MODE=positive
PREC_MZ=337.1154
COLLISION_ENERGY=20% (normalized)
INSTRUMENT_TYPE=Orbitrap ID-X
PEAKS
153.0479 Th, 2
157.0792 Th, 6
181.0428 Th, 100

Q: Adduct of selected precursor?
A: [M+H]+
Q: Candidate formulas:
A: C22H18ClF (+0.1 ppm), C16H26Cl2OS (-0.1 ppm), C15H20N4OS2 (+0.8 ppm), C9H17ClF4N6O (-2.2 ppm), C14H25ClN2OS2 (-4.6 ppm); 44 CHNOPSFCl formulas within 5 ppm
Q: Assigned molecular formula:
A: C15H20N4OS2
Q: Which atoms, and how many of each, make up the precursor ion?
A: C15H21N4OS2+
Q: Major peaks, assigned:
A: 181.0428 C8H9N2OS+, 157.0792 C7H13N2S+
Q: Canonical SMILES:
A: Cc1cc(C)nc(SCC(=O)Nc2nc(C(C)(C)C)cs2)n1
